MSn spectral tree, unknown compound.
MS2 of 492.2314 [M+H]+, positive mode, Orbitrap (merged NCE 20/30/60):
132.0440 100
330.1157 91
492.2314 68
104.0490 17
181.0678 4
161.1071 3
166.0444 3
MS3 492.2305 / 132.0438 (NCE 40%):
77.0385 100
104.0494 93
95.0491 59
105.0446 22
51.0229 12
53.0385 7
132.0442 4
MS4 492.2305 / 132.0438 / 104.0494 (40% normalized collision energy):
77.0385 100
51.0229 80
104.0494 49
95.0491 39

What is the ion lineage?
C28H34N3O3S+, minus C20H28N2O2S gives C8H6NO+, minus CO gives C7H6N+
Formula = C28H33N3O3S
Smiles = CC(C)(C)c1ccc(S(=O)(=O)NCc2ccc(C(=O)N3CCN(c4ccccc4)CC3)cc2)cc1
